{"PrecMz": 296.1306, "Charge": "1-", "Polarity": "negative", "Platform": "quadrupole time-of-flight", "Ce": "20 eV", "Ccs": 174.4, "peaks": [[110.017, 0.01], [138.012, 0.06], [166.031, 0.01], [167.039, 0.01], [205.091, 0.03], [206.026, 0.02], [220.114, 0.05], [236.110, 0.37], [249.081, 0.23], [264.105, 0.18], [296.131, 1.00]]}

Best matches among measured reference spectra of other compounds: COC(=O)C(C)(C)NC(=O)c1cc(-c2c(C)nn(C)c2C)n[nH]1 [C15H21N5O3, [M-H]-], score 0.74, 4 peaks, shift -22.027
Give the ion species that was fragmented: [M-H]-
Enter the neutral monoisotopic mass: 297.1376
Formulas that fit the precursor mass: C15H20FNO4 (+0.8 ppm), C18H19NO3 (+4.7 ppm), C8H17F2N7O3 (+6.0 ppm), C10H23N3O5S (+6.8 ppm); 26 CHNOPSFCl formulas within 10 ppm
Which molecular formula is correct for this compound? C15H20FNO4
Fragment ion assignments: 264.105 C14H15FNO3-, 249.081 C13H12FNO3-, 236.110 C13H15FNO2-
What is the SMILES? COC(=O)C(CC(C)C)N(C)C(=O)c1ccc(O)c(F)c1
Putative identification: methyl 2-[1-(3-fluoro-4-hydroxyphenyl)-N-methylformamido]-4-methylpentanoate
